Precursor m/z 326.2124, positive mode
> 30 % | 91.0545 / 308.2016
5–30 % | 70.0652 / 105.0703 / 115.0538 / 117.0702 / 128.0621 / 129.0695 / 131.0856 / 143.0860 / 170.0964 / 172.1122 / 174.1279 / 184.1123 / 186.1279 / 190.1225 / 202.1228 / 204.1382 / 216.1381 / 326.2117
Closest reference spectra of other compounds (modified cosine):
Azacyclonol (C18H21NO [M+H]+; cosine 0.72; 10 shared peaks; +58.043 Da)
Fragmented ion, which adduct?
[M+H]+
Top-ranked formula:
C21H27NO2
What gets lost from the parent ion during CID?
H2O (water) to 308.2016
Marker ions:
91.0545 = benzyl/tropylium
Proposed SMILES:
OCc1ccccc1C1CCN(CC(O)Cc2ccccc2)CC1
Instrument:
Bruker timsTOF Pro 2
Which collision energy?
40 eV
CCS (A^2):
185.3
